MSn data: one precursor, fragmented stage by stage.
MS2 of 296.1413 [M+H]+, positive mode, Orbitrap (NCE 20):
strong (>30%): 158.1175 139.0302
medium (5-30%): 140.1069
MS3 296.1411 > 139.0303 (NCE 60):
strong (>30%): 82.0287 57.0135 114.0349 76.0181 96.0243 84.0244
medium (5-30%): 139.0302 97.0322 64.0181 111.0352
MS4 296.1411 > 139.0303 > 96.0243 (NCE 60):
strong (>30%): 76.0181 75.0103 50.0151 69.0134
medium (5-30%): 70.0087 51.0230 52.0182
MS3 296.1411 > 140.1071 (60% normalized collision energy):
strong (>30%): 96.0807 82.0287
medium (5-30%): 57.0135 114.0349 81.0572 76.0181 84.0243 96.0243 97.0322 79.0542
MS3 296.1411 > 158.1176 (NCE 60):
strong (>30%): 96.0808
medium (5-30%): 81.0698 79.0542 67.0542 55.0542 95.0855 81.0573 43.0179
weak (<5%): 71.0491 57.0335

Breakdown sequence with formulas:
C14H19FN3O3+ -(C8H15NO2)-> C6H4FN2O+ -(CHNO)-> C5H3FN+
C14H19FN3O3+ -(C6H5FN2O2)-> C8H14NO+
C14H19FN3O3+ -(C6H3FN2O)-> C8H16NO2+
Anyone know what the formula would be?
C14H18FN3O3
SMILES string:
O=C(O)CCC1CCCN(C(=O)Nc2cncc(F)c2)C1
